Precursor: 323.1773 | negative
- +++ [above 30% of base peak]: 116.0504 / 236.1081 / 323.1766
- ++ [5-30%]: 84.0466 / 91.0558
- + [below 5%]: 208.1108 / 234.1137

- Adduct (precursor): [M-H]-
- Neutral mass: 324.1838
- State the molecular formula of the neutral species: C20H24N2O2
- Can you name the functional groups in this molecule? alcohol, urea, benzene ring
- Structure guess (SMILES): Cc1cccc(C(NC(=O)N2CCC2CO)c2cccc(C)c2)c1
- Which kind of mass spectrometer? Bruker timsTOF Pro 2
- CE: stepped 20/40/60 eV
- Collision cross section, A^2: 188.2
